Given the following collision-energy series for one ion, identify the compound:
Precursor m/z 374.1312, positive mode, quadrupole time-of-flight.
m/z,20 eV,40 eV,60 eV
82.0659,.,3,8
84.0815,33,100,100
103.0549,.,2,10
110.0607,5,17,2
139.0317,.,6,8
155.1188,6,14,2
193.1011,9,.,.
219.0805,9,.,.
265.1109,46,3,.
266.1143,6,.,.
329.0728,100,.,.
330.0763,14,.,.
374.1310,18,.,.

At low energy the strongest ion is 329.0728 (C14H18ClN2O3S+), but at high energy 84.0815 (C5H10N+) outgrows it.
{"adduct": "[M+H]+", "formula": "C16H24ClN3O3S", "smiles": "CN(C)S(=O)(=O)C1CCCN(C(=O)NCCc2cccc(Cl)c2)C1", "name": "N-[2-(3-chlorophenyl)ethyl]-3-(dimethylsulfamoyl)piperidine-1-carboxamide"}
